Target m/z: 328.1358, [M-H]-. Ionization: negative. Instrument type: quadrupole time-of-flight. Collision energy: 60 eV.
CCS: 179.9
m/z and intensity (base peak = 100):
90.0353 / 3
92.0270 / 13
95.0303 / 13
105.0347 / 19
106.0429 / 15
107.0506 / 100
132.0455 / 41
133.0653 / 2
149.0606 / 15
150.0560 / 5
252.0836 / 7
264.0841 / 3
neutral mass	329.1427
precursor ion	C19H19FNO3-
fragments	132.0455 C8H6NO-, 107.0506 C7H7O-, 106.0429 C7H6O-, 105.0347 C7H5O-, 92.0270 C6H4O-
formula	C19H20FNO3
rdbe	10
groups	amide, phenol, benzene ring, aryl fluoride
smiles	Cc1ccc(C(=O)NC2(c3ccc(F)cc3)CCOCC2)c(O)c1
name	N-[4-(4-fluorophenyl)oxan-4-yl]-2-hydroxy-4-methylbenzamide
